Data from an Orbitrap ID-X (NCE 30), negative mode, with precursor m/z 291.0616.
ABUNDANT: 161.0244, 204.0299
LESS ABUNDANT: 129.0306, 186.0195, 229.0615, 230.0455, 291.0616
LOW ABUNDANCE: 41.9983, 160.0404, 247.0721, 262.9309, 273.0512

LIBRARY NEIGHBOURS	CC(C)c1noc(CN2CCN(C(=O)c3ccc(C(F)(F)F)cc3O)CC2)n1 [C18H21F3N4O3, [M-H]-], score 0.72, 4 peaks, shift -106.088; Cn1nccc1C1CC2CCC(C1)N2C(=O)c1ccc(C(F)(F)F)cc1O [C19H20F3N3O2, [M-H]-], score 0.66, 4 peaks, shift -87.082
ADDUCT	[M-H]-
FORMULA	C13H12N2O6
GROUPS	carboxylic acid, amide, phenol, primary amine, benzene ring
SMILES	NC(CNC(=O)c1cc2ccc(O)cc2oc1=O)C(=O)O
NAME	HADA
